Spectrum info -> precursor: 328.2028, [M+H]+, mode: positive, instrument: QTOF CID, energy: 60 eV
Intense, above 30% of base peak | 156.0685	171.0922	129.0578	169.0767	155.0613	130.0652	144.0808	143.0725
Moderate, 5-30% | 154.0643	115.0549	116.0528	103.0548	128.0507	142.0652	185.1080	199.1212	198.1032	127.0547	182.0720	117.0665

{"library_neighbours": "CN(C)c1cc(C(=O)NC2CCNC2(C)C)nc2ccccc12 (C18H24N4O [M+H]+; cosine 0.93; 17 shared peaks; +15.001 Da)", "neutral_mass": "327.1947", "candidate_formulas": "C12H25N9S (+0.5 ppm), C16H26FN3O3 (-0.9 ppm), C11H27ClFN7O (+1.7 ppm), C19H25N3O2 (+2.6 ppm), C14H23F2N7 (-8.5 ppm); 28 CHNOPSFCl formulas within 10 ppm", "formula": "C19H25N3O2", "groups": "amide, benzene ring, pyridine, morpholine", "smiles": "CCC1(C)COCCN1C(=O)c1cc(N(C)C)c2ccccc2n1"}
